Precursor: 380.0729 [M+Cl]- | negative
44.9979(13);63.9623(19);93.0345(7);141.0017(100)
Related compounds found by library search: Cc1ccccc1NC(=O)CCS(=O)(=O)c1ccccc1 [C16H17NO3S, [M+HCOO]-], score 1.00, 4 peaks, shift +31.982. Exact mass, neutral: 345.1035. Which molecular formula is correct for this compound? C18H19NO4S. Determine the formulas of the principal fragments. 141.0017 C6H5O2S-, 63.9623 O2S-. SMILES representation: CC(=O)c1cccc(NC(=O)CCCS(=O)(=O)c2ccccc2)c1. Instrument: Orbitrap ID-X. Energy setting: NCE 60.
